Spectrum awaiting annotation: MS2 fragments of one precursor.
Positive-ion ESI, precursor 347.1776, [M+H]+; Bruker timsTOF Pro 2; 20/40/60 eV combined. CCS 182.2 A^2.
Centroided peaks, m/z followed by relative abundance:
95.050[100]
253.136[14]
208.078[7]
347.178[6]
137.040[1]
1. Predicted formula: C19H23FN2O3
2. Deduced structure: c12ccc(F)cc1CC(C(=O)N(CCN(C)C)Cc1ccc(C)o1)O2
